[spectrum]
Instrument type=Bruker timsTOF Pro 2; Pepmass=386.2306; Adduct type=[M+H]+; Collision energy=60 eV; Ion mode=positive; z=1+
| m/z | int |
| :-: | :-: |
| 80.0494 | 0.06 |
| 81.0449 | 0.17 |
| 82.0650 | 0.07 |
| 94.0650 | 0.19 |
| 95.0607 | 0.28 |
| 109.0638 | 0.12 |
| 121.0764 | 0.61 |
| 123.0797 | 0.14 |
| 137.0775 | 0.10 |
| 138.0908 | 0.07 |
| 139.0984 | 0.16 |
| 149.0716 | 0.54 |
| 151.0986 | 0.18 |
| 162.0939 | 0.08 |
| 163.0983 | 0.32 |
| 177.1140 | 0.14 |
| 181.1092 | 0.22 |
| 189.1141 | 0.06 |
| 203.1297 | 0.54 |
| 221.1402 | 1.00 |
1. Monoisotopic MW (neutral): 385.2226
2. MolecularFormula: C19H27N7O2
3. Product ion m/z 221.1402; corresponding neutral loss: C8H11N3O
4. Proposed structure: CN(C)c1cc(N2CC(O)CC2CNC(=O)C2CC(n3cccn3)C2)ncn1
